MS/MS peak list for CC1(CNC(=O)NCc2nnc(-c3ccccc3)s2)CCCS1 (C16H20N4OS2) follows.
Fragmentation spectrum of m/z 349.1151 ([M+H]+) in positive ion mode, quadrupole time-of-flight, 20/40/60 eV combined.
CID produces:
349.116(3) (C16H21N4OS2+),218.038(26) (C10H8N3OS+),192.059(100) (C9H10N3S+),175.033(71) (C9H7N2S+),163.033(30) (C8H7N2S+),147.027(2),136.022(3),121.011(86),115.058(49) (C6H11S+),104.050(6),
103.055(6),81.070(9) (C6H9+),79.055(3) (C6H7+)
